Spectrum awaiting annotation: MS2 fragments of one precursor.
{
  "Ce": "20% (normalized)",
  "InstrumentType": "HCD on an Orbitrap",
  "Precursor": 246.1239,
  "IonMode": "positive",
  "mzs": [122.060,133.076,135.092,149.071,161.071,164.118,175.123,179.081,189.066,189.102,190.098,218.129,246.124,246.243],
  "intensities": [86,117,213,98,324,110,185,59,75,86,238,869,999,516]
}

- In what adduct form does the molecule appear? [M+H-H2O]+
- Monoisotopic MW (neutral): 263.1270
- PRECURSOR_FORMULA: C13H16N3O2+
- Give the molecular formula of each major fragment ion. 218.129 C12H16N3O+; 190.098 C10H12N3O+; 175.123 C11H15N2+; 164.118 C9H14N3+; 161.071 C9H9N2O+; 149.071 C8H9N2O+; 135.092 C8H11N2+; 133.076 C8H9N2+
- Provide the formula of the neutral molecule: C13H17N3O3
- Please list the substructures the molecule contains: carboxylic acid; lactam; pyrazole
- Structure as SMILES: Cc1c(C2C(C(=O)O)CC(=O)N2C2CC2)cnn1C
